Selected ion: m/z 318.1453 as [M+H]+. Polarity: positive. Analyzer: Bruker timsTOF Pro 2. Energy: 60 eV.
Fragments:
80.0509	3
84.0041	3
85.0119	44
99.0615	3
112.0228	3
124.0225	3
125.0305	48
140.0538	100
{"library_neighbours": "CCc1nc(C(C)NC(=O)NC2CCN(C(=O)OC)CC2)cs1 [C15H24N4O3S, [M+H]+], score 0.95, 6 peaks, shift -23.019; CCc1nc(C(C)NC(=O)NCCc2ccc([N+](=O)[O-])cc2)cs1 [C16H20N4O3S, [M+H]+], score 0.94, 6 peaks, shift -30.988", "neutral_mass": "317.1373", "candidate_formulas": "C9H25ClN5O3P (-1.0 ppm), C14H21F2N3OS (+2.2 ppm), C12H23F3NO3P (+4.0 ppm), C8H24ClN7O2S (-6.5 ppm), C14H18F3N3O2 (+9.2 ppm); 42 CHNOPSFCl formulas within 10 ppm", "formula": "C14H21F2N3OS", "smiles": "CCc1nc(C(C)NC(=O)NC2CCC(F)(F)CC2)cs1"}
